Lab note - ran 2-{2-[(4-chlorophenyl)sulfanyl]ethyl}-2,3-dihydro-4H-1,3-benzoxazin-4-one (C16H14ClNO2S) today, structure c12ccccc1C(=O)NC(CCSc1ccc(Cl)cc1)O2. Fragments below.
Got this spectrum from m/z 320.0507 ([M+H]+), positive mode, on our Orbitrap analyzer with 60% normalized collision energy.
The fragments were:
# +++, over 30%
121.0281; 156.9871
# ++, 5 to 30%
44.9791; 56.0492; 65.0382; 115.0540; 148.0340; 150.0229
# +, up to 5%
79.0208; 93.0330; 111.0437; 125.0144; 147.0262; 149.0151; 152.0618; 183.0031
